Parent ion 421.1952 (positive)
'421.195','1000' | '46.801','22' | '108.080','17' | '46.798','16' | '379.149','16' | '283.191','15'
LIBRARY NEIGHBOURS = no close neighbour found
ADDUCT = [M+H]+
FORMULA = C20H23F3N6O
SMILES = CC(C)n1c(N2CC3CN(Cc4nnc(C(F)(F)F)o4)CC3C2)nc2ccccc21
INSTRUMENT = Orbitrap ID-X
COLLISION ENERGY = NCE 20%
